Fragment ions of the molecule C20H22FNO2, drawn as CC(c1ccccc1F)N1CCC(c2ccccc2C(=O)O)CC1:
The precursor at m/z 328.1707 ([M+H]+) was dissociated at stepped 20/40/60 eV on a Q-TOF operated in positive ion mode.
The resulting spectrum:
STRONG: 103.055 [C8H7+], 123.061 [C8H8F+], 206.118 [C12H16NO2+], 328.171 [C20H23FNO2+]
MEDIUM: 77.040, 117.070, 128.063, 143.086 [C11H11+], 170.097, 188.108
WEAK: 102.047 [C8H6+], 115.055, 204.103 [C12H14NO2+]
